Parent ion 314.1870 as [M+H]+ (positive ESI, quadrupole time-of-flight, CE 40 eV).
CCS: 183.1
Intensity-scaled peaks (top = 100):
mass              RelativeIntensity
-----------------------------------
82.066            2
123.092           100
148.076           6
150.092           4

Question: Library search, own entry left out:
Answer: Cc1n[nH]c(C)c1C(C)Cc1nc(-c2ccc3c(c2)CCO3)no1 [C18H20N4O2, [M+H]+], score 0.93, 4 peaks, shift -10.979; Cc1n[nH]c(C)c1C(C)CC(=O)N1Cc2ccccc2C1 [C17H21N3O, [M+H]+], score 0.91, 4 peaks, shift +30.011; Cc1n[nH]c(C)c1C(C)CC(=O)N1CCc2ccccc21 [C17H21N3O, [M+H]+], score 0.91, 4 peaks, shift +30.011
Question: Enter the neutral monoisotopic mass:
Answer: 313.1790
Question: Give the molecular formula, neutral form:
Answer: C18H23N3O2
Question: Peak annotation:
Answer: 150.092 C9H12NO+; 148.076 C9H10NO+; 123.092 C7H11N2+
Question: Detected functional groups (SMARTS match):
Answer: amide, methoxy, benzene ring, pyrazole
Question: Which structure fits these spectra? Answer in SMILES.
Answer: COc1ccc2c(c1)CCN2C(=O)CC(C)c1c(C)n[nH]c1C
